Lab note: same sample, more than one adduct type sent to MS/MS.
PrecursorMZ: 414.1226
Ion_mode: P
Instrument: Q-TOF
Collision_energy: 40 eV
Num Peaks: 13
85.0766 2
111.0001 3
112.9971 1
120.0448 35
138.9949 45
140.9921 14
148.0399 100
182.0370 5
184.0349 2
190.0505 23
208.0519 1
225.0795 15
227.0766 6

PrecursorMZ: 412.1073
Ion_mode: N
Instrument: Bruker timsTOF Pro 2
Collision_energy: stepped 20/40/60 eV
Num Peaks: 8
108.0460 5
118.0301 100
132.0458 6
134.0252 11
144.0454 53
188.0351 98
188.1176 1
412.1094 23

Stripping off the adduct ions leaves 413.1153 from 414.1226 as [M+H]+; 413.1146 from 412.1073 as [M-H]-.
- What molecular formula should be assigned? C21H20ClN3O4
- Which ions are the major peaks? from the [M-H]- precursor, 188.0351 C10H6NO3-, 144.0454 C9H6NO-, 134.0252 C7H4NO2-, 132.0458 C8H6NO-, 118.0301 C7H4NO-
- Proposed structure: c12ccccc1NC(=O)C(CC(=O)N1CCN(C(=O)c3cccc(Cl)c3)CC1)O2
